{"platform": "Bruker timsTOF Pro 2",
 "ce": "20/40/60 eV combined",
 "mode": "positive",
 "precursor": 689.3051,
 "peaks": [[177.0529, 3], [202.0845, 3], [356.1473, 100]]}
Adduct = [2M+Na]+
Formula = C18H23NO5
Smiles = O=C(O)C1CCCC(C(=O)NCCc2ccc3c(c2)OCCO3)C1
Name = 3-{[2-(2,3-dihydro-1,4-benzodioxin-6-yl)ethyl]carbamoyl}cyclohexane-1-carboxylic acid
